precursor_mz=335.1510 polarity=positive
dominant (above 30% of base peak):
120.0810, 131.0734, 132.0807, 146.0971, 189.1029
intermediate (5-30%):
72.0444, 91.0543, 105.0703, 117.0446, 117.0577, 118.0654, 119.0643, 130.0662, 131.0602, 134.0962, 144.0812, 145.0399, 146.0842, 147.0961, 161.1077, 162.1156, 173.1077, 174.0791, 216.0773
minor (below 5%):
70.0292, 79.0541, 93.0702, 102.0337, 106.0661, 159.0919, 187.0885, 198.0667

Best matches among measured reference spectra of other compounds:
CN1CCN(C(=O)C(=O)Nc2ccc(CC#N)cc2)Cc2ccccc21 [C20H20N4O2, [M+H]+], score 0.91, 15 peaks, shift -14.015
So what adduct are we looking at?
[M+H]+
Exact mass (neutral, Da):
334.1430
Which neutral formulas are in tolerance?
C19H18N4O2 (+2.2 ppm), C15H26O6S (-3.8 ppm), C11H22F4N4OS (-4.0 ppm), C9H24F2N6OS2 (+4.8 ppm); 57 CHNOPSFCl formulas within 10 ppm
Empirical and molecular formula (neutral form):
C19H18N4O2
Peak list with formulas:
189.1029 C11H13N2O+, 174.0791 C10H10N2O+, 162.1156 C10H14N2+, 146.0971 C10H12N+, 146.0842 C9H10N2+, 132.0807 C9H10N+, 131.0734 C9H9N+, 120.0810 C8H10N+
Enter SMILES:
CN1CCN(C(=O)C(=O)Nc2cccc(C#N)c2)Cc2ccccc21
Which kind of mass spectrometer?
Bruker timsTOF Pro 2
Collision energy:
40 eV
Collision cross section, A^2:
186.4
